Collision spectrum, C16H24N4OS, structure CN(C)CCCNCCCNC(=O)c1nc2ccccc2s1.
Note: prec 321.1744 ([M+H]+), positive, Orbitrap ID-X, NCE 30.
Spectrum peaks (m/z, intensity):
58.0650:9  86.0962:100  136.0215:6  141.1021:12
186.1601:2  191.0273:2  219.0588:18  232.0905:4
276.1167:21  303.1640:9  321.1744:11
